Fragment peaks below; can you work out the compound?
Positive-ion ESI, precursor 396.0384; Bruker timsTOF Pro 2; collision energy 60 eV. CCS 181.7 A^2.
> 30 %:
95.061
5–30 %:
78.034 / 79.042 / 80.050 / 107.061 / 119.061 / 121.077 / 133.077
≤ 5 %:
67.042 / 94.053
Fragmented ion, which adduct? [M+H]+
Exact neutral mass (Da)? 395.0303
Molecular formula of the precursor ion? C16H19BrN3O2S+
Q: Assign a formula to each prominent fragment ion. 133.077 C8H9N2+; 121.077 C7H9N2+; 119.061 C7H7N2+; 107.061 C6H7N2+; 95.061 C5H7N2+; 80.050 C5H6N+; 79.042 C5H5N+; 78.034 C5H4N+
Formula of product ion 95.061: C5H7N2+
The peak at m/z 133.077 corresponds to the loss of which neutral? C8H10BrNO2S
State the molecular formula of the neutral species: C16H18BrN3O2S
How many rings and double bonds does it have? 9
Substructures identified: aniline nitrogen, sulfonamide, benzene ring, pyridine, piperazine, aryl bromide
In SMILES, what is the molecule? Cc1cc(S(=O)(=O)N2CCN(c3ccccn3)CC2)ccc1Br
